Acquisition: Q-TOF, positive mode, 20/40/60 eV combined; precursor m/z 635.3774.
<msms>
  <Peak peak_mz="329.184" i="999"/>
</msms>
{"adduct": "[2M+Na]+", "formula": "C17H26N2O3"}
